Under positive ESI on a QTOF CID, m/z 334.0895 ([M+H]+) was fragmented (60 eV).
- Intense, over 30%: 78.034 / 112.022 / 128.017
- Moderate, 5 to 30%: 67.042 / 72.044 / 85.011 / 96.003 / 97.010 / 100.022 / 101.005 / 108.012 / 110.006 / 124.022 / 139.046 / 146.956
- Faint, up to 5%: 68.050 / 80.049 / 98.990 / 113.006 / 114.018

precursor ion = C12H20N3O4S2+
formula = C12H19N3O4S2
rdbe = 5
groups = amide; sulfonamide; thiophene
smiles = O=C(CN(C)S(=O)(=O)c1ccc(CNC(C)=O)s1)N(C)C
